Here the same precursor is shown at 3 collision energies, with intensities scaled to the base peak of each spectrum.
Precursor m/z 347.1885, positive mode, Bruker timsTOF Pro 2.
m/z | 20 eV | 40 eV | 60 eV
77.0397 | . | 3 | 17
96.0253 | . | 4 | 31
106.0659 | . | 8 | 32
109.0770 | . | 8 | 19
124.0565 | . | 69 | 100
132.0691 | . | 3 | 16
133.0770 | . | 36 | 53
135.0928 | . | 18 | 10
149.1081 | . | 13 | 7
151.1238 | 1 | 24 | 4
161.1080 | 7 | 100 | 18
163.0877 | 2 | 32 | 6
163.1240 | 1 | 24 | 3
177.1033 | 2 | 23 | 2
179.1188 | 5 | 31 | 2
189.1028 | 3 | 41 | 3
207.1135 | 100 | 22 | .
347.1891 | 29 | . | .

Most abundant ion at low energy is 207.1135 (C11H15N2O2+); at high energy it is 124.0565 (C7H7FN+).
ADDUCT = [M+H]+
FRAGMENTS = 207.1135 C11H15N2O2+, 124.0565 C7H7FN+, 96.0253 C5H3FN+
FORMULA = C18H23FN4O2
SMILES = CCn1cc(C(=O)NC(C)c2cncc(F)c2)c(C2CCOCC2)n1
